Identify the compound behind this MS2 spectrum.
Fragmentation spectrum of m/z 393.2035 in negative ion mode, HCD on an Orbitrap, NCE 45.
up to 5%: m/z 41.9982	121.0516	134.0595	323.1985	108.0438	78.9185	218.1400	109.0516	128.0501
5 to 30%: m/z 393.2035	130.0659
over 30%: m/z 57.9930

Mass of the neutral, [M-H]- basis: 393.2035 + 1.0073 = 394.2108 Da
Only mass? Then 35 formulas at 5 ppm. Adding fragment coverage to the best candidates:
C13H30N8O4S -0.8 ppm, 92%
C21H26N6O2 -2.4 ppm, 97%
C12H28FN10O2P -2.7 ppm, 98%
C14H31N6O5P +3.6 ppm, 91%
C13H27FN8O5 +4.9 ppm, 92%
Tied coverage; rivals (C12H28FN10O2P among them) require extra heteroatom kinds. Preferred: C21H26N6O2, -2.4 ppm, RDBE 12.
Given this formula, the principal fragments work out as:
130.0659 C9H8N-, loss of C12H17N5O2
121.0516 C5H5N4-, loss of C16H20N2O2
57.9930 CNO2-, loss of C20H25N5
41.9982 CNO-, loss of C20H25N5O; cyanate
Pieces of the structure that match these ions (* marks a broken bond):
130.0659 *c1cn(C)c2ccccc12
57.9930 *C(=O)NO
Q: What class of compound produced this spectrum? Indoles and derivatives / N-alkylindoles
Compound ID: Quisinostat; molecular formula C21H26N6O2; SMILES c1cccc2c(CNCC3CCN(c4ncc(C(=O)NO)cn4)CC3)cn(C)c12
